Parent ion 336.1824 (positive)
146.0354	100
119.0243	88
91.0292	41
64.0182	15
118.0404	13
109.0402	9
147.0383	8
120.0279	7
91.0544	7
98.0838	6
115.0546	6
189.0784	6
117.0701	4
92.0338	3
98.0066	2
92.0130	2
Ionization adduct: [M+H]+. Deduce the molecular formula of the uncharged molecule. C19H21N5O. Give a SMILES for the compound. CN1CCN(C(=O)c2ccc3nncn3c2)C(Cc2ccccc2)C1. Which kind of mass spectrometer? Bruker timsTOF Pro 2. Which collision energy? 60 eV. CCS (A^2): 185.8.
